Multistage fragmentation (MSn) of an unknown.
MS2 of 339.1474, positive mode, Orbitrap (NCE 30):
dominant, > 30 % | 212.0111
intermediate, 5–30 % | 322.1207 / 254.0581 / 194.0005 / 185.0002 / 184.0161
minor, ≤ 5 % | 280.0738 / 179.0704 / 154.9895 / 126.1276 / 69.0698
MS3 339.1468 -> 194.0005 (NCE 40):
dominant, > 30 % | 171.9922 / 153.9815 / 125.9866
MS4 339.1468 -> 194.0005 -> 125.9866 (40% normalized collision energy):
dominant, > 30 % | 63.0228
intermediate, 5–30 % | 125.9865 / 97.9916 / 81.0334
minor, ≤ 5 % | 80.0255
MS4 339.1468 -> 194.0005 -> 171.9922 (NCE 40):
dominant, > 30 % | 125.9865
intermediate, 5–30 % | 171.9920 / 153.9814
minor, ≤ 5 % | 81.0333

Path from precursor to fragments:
C17H24ClN2O3+ -(C8H19NO)-> C9H5ClNO2+ -(C3H2NO)-> C6H3ClO+
1. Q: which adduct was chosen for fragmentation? [M+H]+
2. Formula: C17H23ClN2O3
3. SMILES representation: CC(C)N(C(=O)COc1ccc(Cl)cc1C(N)=O)C1CCCC1
